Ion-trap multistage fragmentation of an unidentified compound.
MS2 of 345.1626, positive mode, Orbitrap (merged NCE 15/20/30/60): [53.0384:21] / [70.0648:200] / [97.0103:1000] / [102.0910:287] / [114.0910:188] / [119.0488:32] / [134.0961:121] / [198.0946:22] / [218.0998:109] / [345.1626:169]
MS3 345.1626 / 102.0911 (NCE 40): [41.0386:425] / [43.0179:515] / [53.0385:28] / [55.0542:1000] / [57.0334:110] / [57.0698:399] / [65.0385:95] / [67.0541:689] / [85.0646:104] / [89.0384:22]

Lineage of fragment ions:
C19H25N2O2S+, minus C14H13NOS gives C5H12NO+
adduct	[M+H]+
formula	C19H24N2O2S
smiles	Cc1ccc(NC(=O)N(Cc2cccs2)C2CCOCC2)cc1C
